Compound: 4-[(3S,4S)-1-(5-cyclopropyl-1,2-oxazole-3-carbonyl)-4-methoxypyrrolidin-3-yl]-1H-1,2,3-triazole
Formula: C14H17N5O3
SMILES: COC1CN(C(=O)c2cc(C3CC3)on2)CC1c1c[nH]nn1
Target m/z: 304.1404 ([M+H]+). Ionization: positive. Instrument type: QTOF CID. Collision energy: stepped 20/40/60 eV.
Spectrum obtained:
69.034 / 18% [C4H5O+], 80.050 / 48% [C5H6N+], 92.050 / 26% [C6H6N+], 96.056 / 12% [C4H6N3+], 107.061 / 41% [C6H7N2+], 112.076 / 13% [C6H10NO+], 117.045 / 10% [C7H5N2+], 135.057 / 25% [C7H7N2O+], 136.040 / 100% [C7H6NO2+], 195.088 / 47% [C8H11N4O2+], 244.108 / 11%, 272.115 / 13% [C13H14N5O2+], 304.141 / 60% [C14H18N5O3+]
CCS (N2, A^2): 171.8
